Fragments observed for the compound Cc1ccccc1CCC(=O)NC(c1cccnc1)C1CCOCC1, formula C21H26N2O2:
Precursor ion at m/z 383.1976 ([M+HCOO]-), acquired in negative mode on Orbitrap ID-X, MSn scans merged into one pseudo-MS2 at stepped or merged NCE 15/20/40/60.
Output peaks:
337.192;90 252.127;5 162.092;4 44.998;100
